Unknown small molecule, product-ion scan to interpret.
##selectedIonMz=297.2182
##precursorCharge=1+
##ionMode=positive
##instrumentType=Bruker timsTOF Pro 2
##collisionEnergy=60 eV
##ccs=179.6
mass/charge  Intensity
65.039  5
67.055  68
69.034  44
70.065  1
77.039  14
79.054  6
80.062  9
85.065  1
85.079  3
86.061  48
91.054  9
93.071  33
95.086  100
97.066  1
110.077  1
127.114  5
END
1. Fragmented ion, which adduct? [M+H]+
2. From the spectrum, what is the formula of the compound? C16H28N2O3
3. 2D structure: COC1(C)CC(NC(=O)CCCNC(=O)C2CC2)C1(C)C
4. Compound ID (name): 4-(cyclopropylformamido)-N-(3-methoxy-2,2,3-trimethylcyclobutyl)butanamide
